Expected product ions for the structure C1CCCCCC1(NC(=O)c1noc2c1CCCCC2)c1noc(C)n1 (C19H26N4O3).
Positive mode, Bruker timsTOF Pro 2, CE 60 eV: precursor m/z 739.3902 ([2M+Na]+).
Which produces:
s [30-100%]: m/z 381.1903
m [5-30%]: m/z 297.1579, 275.1757
w [0-5%]: m/z 160.0731
